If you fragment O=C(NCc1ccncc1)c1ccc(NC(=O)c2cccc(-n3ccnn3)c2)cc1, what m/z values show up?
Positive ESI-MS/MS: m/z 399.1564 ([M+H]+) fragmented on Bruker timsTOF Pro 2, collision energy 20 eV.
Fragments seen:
INTENSE (>30%): 291.088 371.151 399.156. MODERATE (5-30%): 144.045 263.082.
Ion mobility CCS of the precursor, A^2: 189.5
